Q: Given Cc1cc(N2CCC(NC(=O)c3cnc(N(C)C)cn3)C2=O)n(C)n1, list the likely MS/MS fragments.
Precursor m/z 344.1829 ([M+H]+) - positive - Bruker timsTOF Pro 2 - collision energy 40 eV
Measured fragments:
major, > 30 %: [95.061 [C5H7N2+], 124.088 [C6H10N3+], 150.067 [C7H8N3O+]]
moderate, 5–30 %: [80.038 [C4H4N2+], 122.072 [C6H8N3+], 150.103 [C8H12N3+], 152.119 [C8H14N3+]]
minor, ≤ 5 %: [83.061 [C4H7N2+], 134.073 [C7H8N3+], 136.088 [C7H10N3+], 140.083 [C6H10N3O+], 168.114 [C8H14N3O+], 177.115 [C9H13N4+]]
CCS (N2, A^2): 188.4
